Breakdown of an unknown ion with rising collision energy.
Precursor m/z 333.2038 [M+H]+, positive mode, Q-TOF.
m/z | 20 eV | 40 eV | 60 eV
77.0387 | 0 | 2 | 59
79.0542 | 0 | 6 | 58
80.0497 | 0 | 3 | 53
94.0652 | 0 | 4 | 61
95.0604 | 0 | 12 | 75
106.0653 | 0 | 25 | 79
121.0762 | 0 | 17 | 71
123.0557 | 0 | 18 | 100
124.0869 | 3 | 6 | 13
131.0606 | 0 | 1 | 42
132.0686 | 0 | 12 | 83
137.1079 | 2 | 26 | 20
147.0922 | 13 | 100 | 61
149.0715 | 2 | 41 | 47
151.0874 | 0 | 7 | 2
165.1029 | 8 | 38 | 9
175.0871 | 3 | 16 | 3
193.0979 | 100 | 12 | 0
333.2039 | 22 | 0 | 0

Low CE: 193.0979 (C10H13N2O2+) most intense. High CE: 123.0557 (C6H7N2O+) most intense.
{"fragments": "193.0979 C10H13N2O2+; 175.0871 C10H11N2O+; 165.1029 C9H13N2O+; 149.0715 C8H9N2O+; 147.0922 C9H11N2+; 137.1079 C8H13N2+; 132.0686 C8H8N2+; 131.0606 C8H7N2+", "formula": "C16H24N6O2", "smiles": "CCc1nc(C(C)NC(=O)c2cn(C)nc2C2CCOCC2)n[nH]1"}
